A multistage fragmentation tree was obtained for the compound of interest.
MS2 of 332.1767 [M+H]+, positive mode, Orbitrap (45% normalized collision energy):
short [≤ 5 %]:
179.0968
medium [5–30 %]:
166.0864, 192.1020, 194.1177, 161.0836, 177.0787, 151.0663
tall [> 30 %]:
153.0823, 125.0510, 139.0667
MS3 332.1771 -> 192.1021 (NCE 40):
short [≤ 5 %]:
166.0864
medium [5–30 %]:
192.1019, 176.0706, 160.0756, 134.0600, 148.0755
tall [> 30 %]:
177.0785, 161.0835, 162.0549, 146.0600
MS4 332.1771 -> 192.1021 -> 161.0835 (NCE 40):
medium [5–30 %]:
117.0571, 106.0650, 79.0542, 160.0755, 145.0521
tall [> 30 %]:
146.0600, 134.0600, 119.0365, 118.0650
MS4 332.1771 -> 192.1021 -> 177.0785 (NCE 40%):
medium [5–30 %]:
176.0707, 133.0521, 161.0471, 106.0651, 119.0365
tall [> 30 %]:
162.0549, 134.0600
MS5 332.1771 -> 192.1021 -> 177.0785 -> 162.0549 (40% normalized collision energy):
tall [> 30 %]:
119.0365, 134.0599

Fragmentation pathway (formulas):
C18H23FN3O2+ -(C7H9FN2)-> C11H14NO2+ -(CH3O)-> C10H11NO+
C18H23FN3O2+ -(C7H9FN2)-> C11H14NO2+ -(CH3)-> C10H11NO2+ -(CH3)-> C9H8NO2+
formula	C18H22FN3O2
smiles	COc1cc(OC)cc(N2CCCN(c3cccc(F)n3)CC2)c1
